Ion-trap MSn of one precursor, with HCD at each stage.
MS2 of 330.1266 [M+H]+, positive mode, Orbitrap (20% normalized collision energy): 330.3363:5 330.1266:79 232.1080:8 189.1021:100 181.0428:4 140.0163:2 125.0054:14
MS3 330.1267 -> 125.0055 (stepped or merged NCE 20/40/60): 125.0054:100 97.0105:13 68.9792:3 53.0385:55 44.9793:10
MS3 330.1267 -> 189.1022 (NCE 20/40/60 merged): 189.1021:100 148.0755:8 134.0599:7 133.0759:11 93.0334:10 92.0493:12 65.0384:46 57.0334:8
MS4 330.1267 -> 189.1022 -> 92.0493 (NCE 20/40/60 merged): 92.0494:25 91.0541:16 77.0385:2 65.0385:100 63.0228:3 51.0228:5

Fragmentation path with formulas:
C17H20N3O2S+ -(C11H15N3O)-> C6H5OS+
C17H20N3O2S+ -(C6H7NOS)-> C11H13N2O+ -(C5H7NO)-> C6H6N+
Formula	C17H19N3O2S
Smiles	CCC(=O)Nc1ccc(C(C)=NNC(=O)c2ccc(C)s2)cc1
